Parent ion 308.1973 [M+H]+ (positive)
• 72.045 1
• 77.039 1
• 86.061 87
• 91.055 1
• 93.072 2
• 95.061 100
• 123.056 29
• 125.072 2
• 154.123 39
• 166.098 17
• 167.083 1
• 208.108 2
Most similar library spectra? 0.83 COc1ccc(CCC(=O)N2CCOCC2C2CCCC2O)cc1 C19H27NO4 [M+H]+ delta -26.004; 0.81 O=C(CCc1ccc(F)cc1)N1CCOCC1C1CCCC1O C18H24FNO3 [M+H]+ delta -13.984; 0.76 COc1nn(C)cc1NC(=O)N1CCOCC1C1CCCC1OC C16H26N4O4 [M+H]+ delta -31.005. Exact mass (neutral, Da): 307.1896. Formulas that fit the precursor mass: C16H25N3O3 (+1.4 ppm), C14H30NO4P (-4.0 ppm), C10H26N7O2P (+4.8 ppm), C9H22FN9O2 (+6.4 ppm), C16H25F4N (-7.5 ppm); 14 CHNOPSFCl formulas within 10 ppm. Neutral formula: C16H25N3O3. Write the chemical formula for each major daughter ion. 154.123 C9H16NO+; 95.061 C5H7N2+; 86.061 C4H8NO+. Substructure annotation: amide, methoxy, morpholine, pyrazole. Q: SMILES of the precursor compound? COC1CCCC1C1COCCN1C(=O)Cc1cnn(C)c1. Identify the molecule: 1-[3-(2-methoxycyclopentyl)morpholin-4-yl]-2-(1-methyl-1H-pyrazol-4-yl)ethan-1-one. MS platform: Bruker timsTOF Pro 2. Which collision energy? 40 eV. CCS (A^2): 170.6.
